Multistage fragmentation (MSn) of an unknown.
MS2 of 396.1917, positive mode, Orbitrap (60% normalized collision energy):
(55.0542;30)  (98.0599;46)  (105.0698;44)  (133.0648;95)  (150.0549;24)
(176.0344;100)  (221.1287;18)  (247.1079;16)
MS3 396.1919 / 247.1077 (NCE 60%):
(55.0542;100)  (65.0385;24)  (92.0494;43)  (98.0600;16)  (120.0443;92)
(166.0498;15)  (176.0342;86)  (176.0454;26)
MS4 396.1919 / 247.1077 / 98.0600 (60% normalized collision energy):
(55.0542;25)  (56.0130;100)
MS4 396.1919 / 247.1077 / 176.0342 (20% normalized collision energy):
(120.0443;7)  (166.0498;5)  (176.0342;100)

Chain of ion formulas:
C22H26N3O4+, minus C9H11NO gives C13H15N2O3+, minus C8H7NO2 gives C5H8NO+
C22H26N3O4+, minus C9H11NO gives C13H15N2O3+, minus C4H9N gives C9H6NO3+
1. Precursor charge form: [M+H]+
2. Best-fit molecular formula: C22H25N3O4
3. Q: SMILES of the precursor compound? COc1ccc(C(=O)N2CCCC2)cc1NC(=O)NC1c2ccccc2CC1O
